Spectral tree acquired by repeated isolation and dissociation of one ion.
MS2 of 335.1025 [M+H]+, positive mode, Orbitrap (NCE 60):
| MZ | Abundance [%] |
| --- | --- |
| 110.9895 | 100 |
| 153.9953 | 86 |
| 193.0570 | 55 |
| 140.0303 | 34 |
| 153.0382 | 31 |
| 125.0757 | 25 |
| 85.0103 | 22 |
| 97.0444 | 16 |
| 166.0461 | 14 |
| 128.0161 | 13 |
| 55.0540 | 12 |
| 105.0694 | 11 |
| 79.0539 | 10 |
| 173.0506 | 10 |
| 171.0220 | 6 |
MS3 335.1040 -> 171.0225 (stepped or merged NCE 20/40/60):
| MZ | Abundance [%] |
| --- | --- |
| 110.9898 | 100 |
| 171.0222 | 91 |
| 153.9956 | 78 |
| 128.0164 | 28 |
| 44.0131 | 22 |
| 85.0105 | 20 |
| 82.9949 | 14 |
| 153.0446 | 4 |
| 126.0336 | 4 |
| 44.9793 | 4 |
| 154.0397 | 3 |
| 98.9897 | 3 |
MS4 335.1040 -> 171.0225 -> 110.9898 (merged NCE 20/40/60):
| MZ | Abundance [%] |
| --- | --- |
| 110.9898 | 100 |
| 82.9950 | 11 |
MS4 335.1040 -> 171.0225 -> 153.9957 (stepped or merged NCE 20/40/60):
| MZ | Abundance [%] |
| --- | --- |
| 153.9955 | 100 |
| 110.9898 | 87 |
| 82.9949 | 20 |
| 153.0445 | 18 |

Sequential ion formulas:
C14H18F3N2O2S+ -(C8H11F3)-> C6H7N2O2S+ -(CH4N2O)-> C5H3OS+
C14H18F3N2O2S+ -(C8H11F3)-> C6H7N2O2S+ -(H3N)-> C6H4NO2S+
Question: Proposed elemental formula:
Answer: C14H17F3N2O2S
Question: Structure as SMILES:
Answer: NC(=O)c1ccc(C(=O)NCC2CCC(C(F)(F)F)CC2)s1
